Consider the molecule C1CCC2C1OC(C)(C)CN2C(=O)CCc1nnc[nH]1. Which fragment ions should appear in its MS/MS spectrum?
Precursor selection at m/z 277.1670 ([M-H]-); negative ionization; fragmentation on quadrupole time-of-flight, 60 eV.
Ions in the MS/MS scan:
81.0326 24% | 94.0413 100% | 95.0246 11% | 96.0560 7% | 122.0365 44%
